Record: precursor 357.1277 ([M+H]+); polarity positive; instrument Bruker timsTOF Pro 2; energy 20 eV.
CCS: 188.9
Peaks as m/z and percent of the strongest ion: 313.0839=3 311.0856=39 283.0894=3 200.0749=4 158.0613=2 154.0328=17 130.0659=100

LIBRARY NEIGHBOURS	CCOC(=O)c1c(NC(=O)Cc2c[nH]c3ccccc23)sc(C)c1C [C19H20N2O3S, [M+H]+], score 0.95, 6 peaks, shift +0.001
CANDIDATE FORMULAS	C19H18ClFN4 (+0.1 ppm), C15H19F2N4O2P (-2.7 ppm), C19H20N2O3S (+2.7 ppm), C11H19ClF2N6O3 (+8.1 ppm); 99 CHNOPSFCl formulas within 10 ppm
FORMULA	C19H20N2O3S
FRAGMENTS	311.0856 C17H15N2O2S+, 200.0749 C9H14NO2S+, 154.0328 C7H8NOS+, 130.0659 C9H8N+
SMILES	c12ccccc1[nH]cc2CC(=O)Nc1sc(CC)cc1C(=O)OCC
